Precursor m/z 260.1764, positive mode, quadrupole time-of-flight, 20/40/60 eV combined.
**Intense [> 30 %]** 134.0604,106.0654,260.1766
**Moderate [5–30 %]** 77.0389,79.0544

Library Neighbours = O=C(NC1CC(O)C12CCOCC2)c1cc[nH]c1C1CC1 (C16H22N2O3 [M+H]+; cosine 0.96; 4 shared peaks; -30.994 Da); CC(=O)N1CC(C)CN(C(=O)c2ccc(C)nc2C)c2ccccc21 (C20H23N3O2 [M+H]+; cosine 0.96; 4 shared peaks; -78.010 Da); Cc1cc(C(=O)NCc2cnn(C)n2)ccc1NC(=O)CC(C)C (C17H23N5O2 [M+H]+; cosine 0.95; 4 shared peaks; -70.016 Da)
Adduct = [M+H]+
Candidate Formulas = C12H22FN3O2 (-1.9 ppm), C15H21N3O (+2.6 ppm), C13H26NO2P (-3.8 ppm); 6 CHNOPSFCl formulas within 10 ppm
Formula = C15H21N3O
Precursor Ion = C15H22N3O+
Smiles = Cc1ccc(C(=O)N(C2CC2)C2CCNC2)c(C)n1
